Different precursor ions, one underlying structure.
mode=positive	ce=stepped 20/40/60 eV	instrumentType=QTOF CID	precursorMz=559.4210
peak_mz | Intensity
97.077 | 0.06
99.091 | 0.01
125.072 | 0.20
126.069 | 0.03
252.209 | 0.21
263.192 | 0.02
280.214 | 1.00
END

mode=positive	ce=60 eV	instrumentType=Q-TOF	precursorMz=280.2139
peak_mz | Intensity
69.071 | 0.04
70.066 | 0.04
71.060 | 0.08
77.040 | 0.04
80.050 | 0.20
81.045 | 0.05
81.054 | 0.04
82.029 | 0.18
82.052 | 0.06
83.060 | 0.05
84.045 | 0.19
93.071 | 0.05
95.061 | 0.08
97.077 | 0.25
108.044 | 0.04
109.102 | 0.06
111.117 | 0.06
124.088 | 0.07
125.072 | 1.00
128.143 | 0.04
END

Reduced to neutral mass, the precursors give 279.2069 from 559.4210 as [2M+H]+; 279.2066 from 280.2139 as [M+H]+.
Composition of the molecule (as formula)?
C14H25N5O
Determine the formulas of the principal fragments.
from the [2M+H]+ precursor, 280.214 C14H26N5O+
Structure, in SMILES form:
NCCCn1cc(C(=O)NCCC2CCCCC2)nn1
Compound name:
1-(3-aminopropyl)-N-(2-cyclohexylethyl)-1H-1,2,3-triazole-4-carboxamide
